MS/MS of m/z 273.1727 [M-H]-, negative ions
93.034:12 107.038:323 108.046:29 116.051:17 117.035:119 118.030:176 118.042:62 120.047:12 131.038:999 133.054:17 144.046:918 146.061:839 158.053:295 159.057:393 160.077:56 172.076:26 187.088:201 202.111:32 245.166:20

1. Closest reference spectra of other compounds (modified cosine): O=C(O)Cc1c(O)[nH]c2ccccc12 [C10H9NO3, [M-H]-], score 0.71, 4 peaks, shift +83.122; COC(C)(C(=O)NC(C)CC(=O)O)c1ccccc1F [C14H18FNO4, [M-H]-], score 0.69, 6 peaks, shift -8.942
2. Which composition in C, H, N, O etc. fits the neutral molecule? C15H22N4O
3. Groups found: phenol, tertiary amine, benzene ring
4. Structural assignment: CC(C)N(Cc1cn(-c2ccc(O)cc2)nn1)C(C)C
5. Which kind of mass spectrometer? Bruker timsTOF Pro 2
6. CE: 40 eV
7. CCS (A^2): 178.5
